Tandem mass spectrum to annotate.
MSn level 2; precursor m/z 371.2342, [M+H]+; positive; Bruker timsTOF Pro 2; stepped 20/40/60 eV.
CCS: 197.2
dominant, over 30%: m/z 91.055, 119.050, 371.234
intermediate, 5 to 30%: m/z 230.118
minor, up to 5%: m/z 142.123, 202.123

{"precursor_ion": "C22H31N2O3+", "formula": "C22H30N2O3", "rdbe": "9", "smiles": "Cc1ccc(C(=O)N2CCCC(C(=O)N3CCC(C4CCOC4)C3)C2)cc1", "name": "1-(4-methylbenzoyl)-3-[3-(oxolan-3-yl)pyrrolidine-1-carbonyl]piperidine"}
